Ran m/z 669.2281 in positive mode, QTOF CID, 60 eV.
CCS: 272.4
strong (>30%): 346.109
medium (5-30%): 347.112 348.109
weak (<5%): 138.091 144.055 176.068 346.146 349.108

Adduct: [2M+Na]+
Formula: C16H21NO4S
Precursor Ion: C32H42N2NaO8S2+
Groups: sulfone, benzene ring
Smiles: CCOc1ccc(S(=O)(=O)Cc2ncc(C(C)(C)C)o2)cc1
